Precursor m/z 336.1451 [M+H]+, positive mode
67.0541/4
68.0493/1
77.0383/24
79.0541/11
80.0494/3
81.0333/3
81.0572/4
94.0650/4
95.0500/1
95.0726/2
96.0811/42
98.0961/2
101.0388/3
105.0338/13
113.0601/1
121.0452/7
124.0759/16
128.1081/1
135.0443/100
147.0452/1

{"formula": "C17H21NO6", "fragments": "135.0443 C8H7O2+; 124.0759 C7H10NO+; 105.0338 C7H5O+; 96.0811 C6H10N+; 94.0650 C6H8N+; 81.0572 C5H7N+; 79.0541 C6H7+; 77.0383 C6H5+", "diagnostic_ions": "135.0443 = methylenedioxybenzyl or methoxybenzoyl, 77.0383 = phenyl", "rdbe": "8", "smiles": "COCC1(C(=O)O)CCCN(C(=O)Cc2ccc3c(c2)OCO3)C1", "instrument": "Bruker timsTOF Pro 2", "collision_energy": "60 eV", "ccs": "176.9"}
